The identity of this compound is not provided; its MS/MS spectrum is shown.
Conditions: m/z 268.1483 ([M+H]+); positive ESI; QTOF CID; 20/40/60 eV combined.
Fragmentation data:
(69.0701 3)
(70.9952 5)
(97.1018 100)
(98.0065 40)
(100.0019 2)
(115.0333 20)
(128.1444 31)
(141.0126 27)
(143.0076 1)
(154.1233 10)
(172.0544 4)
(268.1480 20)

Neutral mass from [M+H]+: 268.1483 - 1.0073 = 267.1410 Da.
Entry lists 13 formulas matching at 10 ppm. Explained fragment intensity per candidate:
C13H21N3OS +1.8 ppm, 99%
C10H22FN3O2S -2.4 ppm, 69%
C11H23FNO3P +4.0 ppm, 80%
C10H19F2N3O3 +5.9 ppm, 74%
For C13H21N3OS, m/z 98.0065 corresponds to C4H4NS+; C11H23FNO3P offers no such fragment.
On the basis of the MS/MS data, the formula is C13H21N3OS (+1.8 ppm; 5 rings and double bonds).
Going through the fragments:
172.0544 C6H10N3OS+, loss of C7H12
154.1233 C9H16NO+, loss of C4H6N2S
141.0126 C5H5N2OS+, loss of C8H17N
128.1444 C8H18N+, loss of C5H4N2OS
115.0333 C4H7N2S+, loss of C9H15NO
98.0065 C4H4NS+, loss of C9H18N2O
97.1018 C7H13+, loss of C6H9N3OS
Assign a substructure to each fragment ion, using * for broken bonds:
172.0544 *N(C)C(=O)NCc1cscn1
154.1233 *C(=O)N(C)C1CCCCCC1
141.0126 *C(=O)NCc1cscn1
128.1444 *N(C)C1CCCCCC1
Name: 1-cycloheptyl-1-methyl-3-[(1,3-thiazol-4-yl)methyl]urea; Formula: C13H21N3OS; SMILES: C1CCCC(N(C)C(=O)NCc2cscn2)CC1
